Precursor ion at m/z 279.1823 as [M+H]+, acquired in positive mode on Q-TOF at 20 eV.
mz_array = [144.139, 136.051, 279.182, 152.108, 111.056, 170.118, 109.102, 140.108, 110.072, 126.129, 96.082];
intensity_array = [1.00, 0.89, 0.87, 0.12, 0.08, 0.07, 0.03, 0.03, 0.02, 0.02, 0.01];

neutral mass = 278.1743
precursor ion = C14H23N4O2+
fragments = 170.118 C9H16NO2+; 152.108 C9H14NO+; 144.139 C8H18NO+; 136.051 C6H6N3O+; 111.056 C5H7N2O+
formula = C14H22N4O2
rdbe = 6
groups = alcohol; urea; pyrimidine
smiles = Cc1nccc(NC(=O)N2CCCC(CCO)CC2)n1
